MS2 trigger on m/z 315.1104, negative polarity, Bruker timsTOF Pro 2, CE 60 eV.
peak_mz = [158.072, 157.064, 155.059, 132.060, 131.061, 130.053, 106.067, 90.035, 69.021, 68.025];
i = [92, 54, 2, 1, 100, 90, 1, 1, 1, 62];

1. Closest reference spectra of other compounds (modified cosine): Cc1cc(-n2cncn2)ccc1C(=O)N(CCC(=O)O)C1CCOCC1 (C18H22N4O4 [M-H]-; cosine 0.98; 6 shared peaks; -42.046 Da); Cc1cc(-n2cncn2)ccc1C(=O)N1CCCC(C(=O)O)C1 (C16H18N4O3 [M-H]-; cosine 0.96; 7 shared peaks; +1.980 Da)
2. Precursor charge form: [M-H]-
3. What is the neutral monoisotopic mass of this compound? 316.1172
4. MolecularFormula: C15H16N4O4
5. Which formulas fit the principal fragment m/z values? 158.072 C9H8N3-, 68.025 C2H2N3-
6. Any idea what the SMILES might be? Cc1cc(-n2cncn2)ccc1C(=O)N1CCOCC1C(=O)O
